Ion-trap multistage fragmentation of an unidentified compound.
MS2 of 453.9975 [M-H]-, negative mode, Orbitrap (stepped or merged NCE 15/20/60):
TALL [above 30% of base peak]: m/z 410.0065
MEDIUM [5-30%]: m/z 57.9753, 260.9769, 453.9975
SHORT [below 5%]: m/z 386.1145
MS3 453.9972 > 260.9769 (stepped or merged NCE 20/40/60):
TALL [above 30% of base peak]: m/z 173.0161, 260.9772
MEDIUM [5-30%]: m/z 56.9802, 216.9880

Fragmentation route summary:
C22H13ClNO4S2- -(C9H7NO2S)-> C13H6ClO2S-
{"formula": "C22H14ClNO4S2", "smiles": "O=C(O)c1cc(-c2ccc(C=C3SC(=S)N(Cc4ccccc4)C3=O)o2)ccc1Cl", "name": "4E2RCat"}
